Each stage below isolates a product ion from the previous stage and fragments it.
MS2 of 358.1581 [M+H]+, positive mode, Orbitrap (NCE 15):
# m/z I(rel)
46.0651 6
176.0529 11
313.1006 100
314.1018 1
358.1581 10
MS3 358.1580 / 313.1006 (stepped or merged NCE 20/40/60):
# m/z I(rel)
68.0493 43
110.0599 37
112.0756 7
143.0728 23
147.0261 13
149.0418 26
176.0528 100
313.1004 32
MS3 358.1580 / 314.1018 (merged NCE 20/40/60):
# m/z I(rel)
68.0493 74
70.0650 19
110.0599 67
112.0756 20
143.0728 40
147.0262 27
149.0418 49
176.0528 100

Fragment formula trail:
C19H24N3O2S+, minus C2H7N gives C17H17N2O2S+
1. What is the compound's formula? C19H23N3O2S
2. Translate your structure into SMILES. Cc1noc(C)c1CC(=O)NCC(c1csc2ccccc12)N(C)C
